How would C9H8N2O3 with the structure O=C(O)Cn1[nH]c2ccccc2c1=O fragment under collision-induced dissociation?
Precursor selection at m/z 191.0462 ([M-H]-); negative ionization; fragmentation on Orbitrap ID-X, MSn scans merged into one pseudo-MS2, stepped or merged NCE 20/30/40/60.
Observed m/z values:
- dominant (>30%): 147.0561 [C8H7N2O-], 145.0404 [C8H5N2O-], 132.0326 [C7H4N2O-]
- intermediate (5-30%): 191.0458 [C9H7N2O3-], 119.0500, 76.0316, 44.9979 [CHO2-], 41.9982 [CNO-], 41.0030 [C2HO-]
- minor (<5%): 117.0456 [C7H5N2-]
